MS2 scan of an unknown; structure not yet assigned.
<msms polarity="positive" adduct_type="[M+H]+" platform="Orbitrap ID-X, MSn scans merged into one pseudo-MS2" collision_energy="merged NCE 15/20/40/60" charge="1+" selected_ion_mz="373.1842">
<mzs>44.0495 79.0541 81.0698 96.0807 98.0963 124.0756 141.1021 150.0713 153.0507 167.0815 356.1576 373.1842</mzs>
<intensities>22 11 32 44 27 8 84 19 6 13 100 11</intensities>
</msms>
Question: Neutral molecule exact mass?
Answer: 372.1773
Question: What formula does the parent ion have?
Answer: C17H24F3N4O2+
Question: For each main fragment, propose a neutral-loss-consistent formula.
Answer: 356.1576 C17H21F3N3O2+; 141.1021 C7H13N2O+; 98.0963 C6H12N+; 96.0807 C6H10N+; 81.0698 C6H9+
Question: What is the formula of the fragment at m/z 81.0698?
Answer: C6H9+
Question: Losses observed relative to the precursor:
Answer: H3N (ammonia) to 356.1576
Question: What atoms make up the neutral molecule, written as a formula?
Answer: C17H23F3N4O2
Question: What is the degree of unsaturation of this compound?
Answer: 7
Question: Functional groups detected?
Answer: urea, benzene ring, piperidine, trifluoromethyl
Question: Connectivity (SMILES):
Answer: C1C(CNC(N)=O)CCCN1C(=O)NCCc1ccccc1C(F)(F)F
